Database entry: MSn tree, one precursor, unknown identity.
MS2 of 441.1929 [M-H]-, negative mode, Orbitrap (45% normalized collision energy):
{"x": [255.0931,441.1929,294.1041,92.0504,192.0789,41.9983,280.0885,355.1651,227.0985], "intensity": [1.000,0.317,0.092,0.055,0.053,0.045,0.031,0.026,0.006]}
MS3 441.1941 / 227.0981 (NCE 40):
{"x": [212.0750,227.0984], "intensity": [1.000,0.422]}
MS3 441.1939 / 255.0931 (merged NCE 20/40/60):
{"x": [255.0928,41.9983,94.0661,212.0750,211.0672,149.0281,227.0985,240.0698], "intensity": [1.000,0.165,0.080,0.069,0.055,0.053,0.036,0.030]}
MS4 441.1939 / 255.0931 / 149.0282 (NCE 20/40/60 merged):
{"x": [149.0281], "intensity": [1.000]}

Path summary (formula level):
C23H26FN4O4-, minus C9H14N2O4 gives C14H12FN2-
{"formula": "C23H27FN4O4", "smiles": "Cc1[nH]c(C=C2C(=O)Nc3ccc(F)cc32)c(C)c1C(=O)NCC(O)CN1CCOCC1"}
